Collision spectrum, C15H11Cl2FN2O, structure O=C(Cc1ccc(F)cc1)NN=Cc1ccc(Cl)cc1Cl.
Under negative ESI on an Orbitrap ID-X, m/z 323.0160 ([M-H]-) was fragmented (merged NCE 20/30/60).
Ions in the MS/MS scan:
strong [>30%] | 323.0152
medium [5-30%] | 186.9826	158.9765	151.0061	135.0244	134.0404	41.9980
weak [<5%] | 115.0295
